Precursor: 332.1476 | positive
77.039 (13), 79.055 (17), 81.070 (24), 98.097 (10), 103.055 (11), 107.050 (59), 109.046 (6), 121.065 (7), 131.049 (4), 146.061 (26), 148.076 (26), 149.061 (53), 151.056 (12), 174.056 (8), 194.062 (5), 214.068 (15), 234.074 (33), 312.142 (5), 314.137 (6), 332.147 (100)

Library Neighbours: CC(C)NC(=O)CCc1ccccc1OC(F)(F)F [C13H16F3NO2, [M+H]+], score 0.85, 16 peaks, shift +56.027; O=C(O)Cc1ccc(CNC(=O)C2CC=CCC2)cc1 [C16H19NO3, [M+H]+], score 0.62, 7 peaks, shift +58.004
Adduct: [M+H]+
Formula: C16H20F3NO3
Fragments: 314.137 C16H19F3NO2+, 234.074 C10H11F3NO2+, 214.068 C10H10F2NO2+, 103.055 C8H7+, 98.097 C6H12N+, 81.070 C6H9+, 79.055 C6H7+, 77.039 C6H5+
Diagnostic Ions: 77.039 = phenyl
Smiles: O=C(CCc1ccccc1OC(F)(F)F)NC1CCC(O)CC1
Instrument: Bruker timsTOF Pro 2
Collision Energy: 20/40/60 eV combined
Ccs: 173.8
